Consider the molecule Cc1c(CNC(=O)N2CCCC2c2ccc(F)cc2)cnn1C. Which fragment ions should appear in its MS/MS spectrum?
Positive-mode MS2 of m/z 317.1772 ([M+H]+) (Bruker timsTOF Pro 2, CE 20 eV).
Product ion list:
97.0761 999
109.0762 256
149.0762 62
152.0822 211
164.0874 22
166.1027 49
192.0820 266
221.1081 30
317.1772 841
